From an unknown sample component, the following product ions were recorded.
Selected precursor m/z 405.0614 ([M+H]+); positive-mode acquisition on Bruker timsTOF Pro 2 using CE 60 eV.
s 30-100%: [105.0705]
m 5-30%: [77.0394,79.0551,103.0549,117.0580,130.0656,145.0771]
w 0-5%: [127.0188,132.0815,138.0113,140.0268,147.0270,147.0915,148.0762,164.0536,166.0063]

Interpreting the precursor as [M+H]+ gives M = 405.0614 - 1.0073, i.e. 404.0541 Da.
Formula: C18H17ClN4OS2, +2.2 ppm, RDBE 12 (one of 258 candidates at 10 ppm).
Consistent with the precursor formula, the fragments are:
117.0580 C8H7N+, loss of C10H11ClN3OS2
105.0705 C8H9+, loss of C10H9ClN4OS2
103.0549 C8H7+, loss of C10H11ClN4OS2
79.0551 C6H7+, loss of C12H11ClN4OS2
77.0394 C6H5+, loss of C12H13ClN4OS2; phenyl
Annotation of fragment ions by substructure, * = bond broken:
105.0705 *CCc1ccccc1
103.0549 *CCc1ccccc1
79.0551 *c1ccccc1
77.0394 *c1ccccc1
The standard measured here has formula C18H17ClN4OS2 and structure c1ccccc1CCNc1nnc(SCC(=O)Nc2ccccc2Cl)s1.
